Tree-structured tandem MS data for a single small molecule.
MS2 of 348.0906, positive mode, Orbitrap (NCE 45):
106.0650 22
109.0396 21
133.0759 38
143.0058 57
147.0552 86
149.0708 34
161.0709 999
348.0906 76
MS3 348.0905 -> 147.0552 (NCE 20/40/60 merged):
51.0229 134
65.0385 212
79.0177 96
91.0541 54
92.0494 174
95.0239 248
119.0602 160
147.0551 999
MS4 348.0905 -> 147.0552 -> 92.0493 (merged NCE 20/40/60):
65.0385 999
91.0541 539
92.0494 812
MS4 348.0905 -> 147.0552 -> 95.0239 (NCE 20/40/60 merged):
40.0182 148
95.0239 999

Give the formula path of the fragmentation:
C17H16ClFN3O2+ -(C9H9ClFNO)-> C8H7N2O+ -(C2HNO)-> C6H6N+
C17H16ClFN3O2+ -(C9H9ClFNO)-> C8H7N2O+ -(C4H4)-> C4H3N2O+
Ion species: [M+H]+. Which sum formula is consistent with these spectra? C17H15ClFN3O2. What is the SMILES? Cn1nccc1-c1ccc(CNC(=O)Cc2c(F)cccc2Cl)o1.
